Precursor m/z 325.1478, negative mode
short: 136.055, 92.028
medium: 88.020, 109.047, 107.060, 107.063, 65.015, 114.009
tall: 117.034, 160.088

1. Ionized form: [M-H]-
2. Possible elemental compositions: C18H19FN4O (+2.4 ppm), C18H27FS2 (+3.8 ppm), C13H28ClN2O3P (+7.6 ppm), C16H29Cl2FO (-8.8 ppm), C11H24FN4O4P (+9.7 ppm); 39 CHNOPSFCl formulas within 10 ppm
3. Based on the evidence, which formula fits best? C18H19FN4O
4. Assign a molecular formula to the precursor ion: C18H18FN4O-
5. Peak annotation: 160.088 C9H10N3-, 136.055 C8H7FN-, 109.047 C7H6F-
6. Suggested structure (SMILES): c1nn(C(C)C)c2ncc(C(=O)NCCc3ccc(F)cc3)cc12
7. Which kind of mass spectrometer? Bruker timsTOF Pro 2
8. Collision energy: 60 eV
9. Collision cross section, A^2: 186.8
